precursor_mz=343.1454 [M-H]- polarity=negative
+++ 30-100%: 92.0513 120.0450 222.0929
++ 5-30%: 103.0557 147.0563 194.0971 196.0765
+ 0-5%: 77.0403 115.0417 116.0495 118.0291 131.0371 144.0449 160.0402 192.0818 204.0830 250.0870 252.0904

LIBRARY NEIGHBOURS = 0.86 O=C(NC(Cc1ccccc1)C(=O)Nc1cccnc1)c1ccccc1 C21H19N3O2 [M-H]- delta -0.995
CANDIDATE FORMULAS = C15H25F4O2P (-0.4 ppm), C22H20N2O2 (+0.6 ppm), C14H30ClFN2S2 (+1.1 ppm), C15H30Cl2O4 (+1.6 ppm), C11H23ClF2N6O2 (-3.6 ppm); 63 CHNOPSFCl formulas within 10 ppm
FORMULA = C22H20N2O2
FRAGMENTS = 222.0929 C15H12NO-, 147.0563 C8H7N2O-, 120.0450 C7H6NO-, 103.0557 C8H7-, 92.0513 C6H6N-
SMILES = O=C(NC(Cc1ccccc1)C(=O)Nc1ccccc1)c1ccccc1
INSTRUMENT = Bruker timsTOF Pro 2
COLLISION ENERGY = 40 eV
CCS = 185.7
